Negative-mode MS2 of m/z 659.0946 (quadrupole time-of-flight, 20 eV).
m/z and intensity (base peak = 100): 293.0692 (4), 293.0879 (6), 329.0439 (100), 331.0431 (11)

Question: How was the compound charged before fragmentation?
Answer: [2M-H]-
Question: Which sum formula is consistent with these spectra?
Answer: C15H11ClN4O3
